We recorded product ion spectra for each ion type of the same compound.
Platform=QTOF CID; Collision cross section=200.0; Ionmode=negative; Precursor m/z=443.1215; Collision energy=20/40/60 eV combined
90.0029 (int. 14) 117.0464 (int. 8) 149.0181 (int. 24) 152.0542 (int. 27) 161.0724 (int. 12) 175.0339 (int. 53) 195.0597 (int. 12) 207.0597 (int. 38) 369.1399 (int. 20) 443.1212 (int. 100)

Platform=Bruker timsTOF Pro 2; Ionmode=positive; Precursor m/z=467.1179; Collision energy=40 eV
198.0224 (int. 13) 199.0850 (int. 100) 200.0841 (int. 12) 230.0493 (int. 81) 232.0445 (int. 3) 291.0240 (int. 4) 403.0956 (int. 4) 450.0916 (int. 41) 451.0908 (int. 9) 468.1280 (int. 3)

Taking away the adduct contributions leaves 444.1288 from 443.1215 as [M-H]-, 444.1287 from 467.1179 as [M+Na]+.
What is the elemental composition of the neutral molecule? C21H24N4O3S2. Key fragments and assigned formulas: from the [M-H]- precursor, 207.0597 C10H11N2OS-, 175.0339 C9H7N2S-, 152.0542 C8H10NS-, 149.0181 C7H5N2S-, 90.0029 C2H4NOS-. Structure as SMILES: C1CCc2c(sc(NC(=O)CSc3nc4ccccc4n3CCOC)c2C(N)=O)C1.
